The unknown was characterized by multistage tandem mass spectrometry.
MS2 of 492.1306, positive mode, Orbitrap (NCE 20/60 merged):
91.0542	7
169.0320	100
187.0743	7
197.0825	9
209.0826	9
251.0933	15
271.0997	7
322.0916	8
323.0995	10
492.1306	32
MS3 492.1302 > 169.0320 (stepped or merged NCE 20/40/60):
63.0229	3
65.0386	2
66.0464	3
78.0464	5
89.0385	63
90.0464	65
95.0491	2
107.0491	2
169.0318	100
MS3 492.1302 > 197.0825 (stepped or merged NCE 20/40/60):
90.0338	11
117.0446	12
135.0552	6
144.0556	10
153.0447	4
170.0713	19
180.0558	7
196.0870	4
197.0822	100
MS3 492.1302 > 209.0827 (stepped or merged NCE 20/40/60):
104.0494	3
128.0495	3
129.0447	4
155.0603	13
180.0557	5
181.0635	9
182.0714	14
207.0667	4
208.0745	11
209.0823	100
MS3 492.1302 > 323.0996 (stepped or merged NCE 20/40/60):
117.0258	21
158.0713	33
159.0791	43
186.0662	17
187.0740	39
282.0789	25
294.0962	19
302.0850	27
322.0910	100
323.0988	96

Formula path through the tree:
C22H21F3N5O3S+ -(C16H18FNO3S)-> C6H3F2N4+
C22H21F3N5O3S+ -(C10H12F3NO3S)-> C12H9N4+
- In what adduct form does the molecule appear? [M+H]+
- Molecular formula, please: C22H20F3N5O3S
- Inferred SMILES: CS(=O)(=O)c1cccc(CNc2nc(Nc3ccc4c(c3)CCC(=O)N4)ncc2C(F)(F)F)c1
